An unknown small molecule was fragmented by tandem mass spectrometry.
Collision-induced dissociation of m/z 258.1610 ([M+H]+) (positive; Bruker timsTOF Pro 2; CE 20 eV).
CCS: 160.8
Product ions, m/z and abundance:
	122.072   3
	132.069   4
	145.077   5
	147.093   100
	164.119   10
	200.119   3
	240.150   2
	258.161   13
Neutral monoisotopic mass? 257.1528. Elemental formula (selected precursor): C15H20N3O+. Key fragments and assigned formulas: 164.119 C9H14N3+, 147.093 C9H11N2+, 145.077 C9H9N2+, 132.069 C8H8N2+. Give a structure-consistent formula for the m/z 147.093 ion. C9H11N2+. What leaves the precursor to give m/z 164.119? C6H6O. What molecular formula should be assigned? C15H19N3O. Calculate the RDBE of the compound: 8. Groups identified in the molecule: amide, pyrimidine. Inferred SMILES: c1(C)ccnc(C(NC(=O)C2CC=CC2)C2CC2)n1.
